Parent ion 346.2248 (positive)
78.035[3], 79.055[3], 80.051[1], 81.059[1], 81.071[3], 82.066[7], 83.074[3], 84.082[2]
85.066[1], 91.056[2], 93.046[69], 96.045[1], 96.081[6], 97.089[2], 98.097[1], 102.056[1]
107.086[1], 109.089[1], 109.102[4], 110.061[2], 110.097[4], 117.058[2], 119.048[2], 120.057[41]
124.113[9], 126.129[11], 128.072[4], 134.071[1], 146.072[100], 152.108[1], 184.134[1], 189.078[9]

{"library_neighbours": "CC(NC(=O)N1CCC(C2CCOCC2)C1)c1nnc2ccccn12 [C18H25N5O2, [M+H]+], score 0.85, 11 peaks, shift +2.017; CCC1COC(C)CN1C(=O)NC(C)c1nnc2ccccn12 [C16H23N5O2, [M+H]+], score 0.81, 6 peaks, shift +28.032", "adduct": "[M+H]+", "formula": "C18H27N5O2", "fragments": "146.072 C8H8N3+, 120.057 C6H6N3+, 93.046 C5H5N2+", "smiles": "CCCC1(COC)CCCN1C(=O)NC(C)c1nnc2ccccn12", "instrument": "Bruker timsTOF Pro 2", "collision_energy": "60 eV", "ccs": "183.9"}
